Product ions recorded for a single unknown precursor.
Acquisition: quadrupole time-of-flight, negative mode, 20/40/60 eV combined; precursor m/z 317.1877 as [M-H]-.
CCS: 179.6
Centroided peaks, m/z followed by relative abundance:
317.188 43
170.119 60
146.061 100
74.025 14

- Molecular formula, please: C18H26N2O3
- Which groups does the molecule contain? amide, benzene ring
- Top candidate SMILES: O=C(COC1CCCC(C)C1)NC(Cc1ccccc1)C(N)=O
- Common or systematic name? 2-{2-[(3-methylcyclohexyl)oxy]acetamido}-3-phenylpropanamide
